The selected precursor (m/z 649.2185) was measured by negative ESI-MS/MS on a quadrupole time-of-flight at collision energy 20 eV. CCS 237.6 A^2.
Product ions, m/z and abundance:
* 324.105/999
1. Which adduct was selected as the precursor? [2M-H]-
2. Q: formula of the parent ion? C32H33F4N2O8-
3. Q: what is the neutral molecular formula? C16H17F2NO4
4. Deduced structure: O=C(O)C1CC1C(=O)N1CCC(Oc2ccc(F)cc2F)CC1
